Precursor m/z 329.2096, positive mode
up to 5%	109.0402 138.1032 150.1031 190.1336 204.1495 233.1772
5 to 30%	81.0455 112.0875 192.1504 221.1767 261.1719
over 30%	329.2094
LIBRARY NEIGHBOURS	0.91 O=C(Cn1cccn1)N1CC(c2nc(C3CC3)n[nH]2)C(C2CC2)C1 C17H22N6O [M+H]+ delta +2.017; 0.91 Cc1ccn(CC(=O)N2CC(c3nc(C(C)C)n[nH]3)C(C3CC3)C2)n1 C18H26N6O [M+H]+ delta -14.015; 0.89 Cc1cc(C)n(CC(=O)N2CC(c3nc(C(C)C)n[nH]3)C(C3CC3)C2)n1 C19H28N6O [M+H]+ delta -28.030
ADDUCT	[M+H]+
NEUTRAL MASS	328.2012
FORMULA	C17H24N6O
SMILES	CC(C)c1n[nH]c(C2CN(C(=O)Cn3cccn3)CC2C2CC2)n1
INSTRUMENT	Bruker timsTOF Pro 2
COLLISION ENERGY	stepped 20/40/60 eV
